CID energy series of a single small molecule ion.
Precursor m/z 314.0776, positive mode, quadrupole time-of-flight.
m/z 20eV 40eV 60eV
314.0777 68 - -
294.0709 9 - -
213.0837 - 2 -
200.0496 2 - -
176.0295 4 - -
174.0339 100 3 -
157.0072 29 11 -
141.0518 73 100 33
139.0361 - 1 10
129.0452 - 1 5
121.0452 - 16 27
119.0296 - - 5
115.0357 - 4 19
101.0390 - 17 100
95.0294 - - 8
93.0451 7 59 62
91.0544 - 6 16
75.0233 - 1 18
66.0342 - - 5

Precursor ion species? [M+H]+
Label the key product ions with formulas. 157.0072 C5H5N2O2S+; 141.0518 C8H7F2+; 121.0452 C8H6F+; 115.0357 C6H5F2+; 101.0390 C8H5+; 93.0451 C5H5N2+; 91.0544 C7H7+; 75.0233 C6H3+
Q: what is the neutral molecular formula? C13H13F2N3O2S
Which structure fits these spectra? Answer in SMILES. CC(Nc1ncccc1S(N)(=O)=O)c1ccc(F)c(F)c1
